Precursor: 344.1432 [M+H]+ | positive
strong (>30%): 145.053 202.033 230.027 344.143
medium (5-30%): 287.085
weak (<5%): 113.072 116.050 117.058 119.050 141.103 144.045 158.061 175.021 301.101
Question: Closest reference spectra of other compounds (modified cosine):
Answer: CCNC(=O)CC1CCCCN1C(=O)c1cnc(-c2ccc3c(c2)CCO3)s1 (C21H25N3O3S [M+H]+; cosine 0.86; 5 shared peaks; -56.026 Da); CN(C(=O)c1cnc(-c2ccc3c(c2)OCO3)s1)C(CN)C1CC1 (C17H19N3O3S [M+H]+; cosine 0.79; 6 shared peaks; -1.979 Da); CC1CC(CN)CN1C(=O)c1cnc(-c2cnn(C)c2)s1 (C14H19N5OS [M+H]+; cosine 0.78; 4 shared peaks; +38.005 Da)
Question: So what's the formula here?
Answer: C18H21N3O2S
Question: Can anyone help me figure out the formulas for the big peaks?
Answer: 287.085 C15H15N2O2S+, 230.027 C12H8NO2S+, 202.033 C11H8NOS+, 141.103 C7H13N2O+, 113.072 C5H9N2O+
Question: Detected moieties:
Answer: amide; tertiary amine; benzene ring; thiazole
Question: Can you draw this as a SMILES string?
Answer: C1CN(C)CCN(C(=O)c2cnc(-c3ccc4c(c3)CCO4)s2)C1
Question: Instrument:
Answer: Bruker timsTOF Pro 2
Question: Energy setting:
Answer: stepped 20/40/60 eV
Question: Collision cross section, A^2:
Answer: 188.8
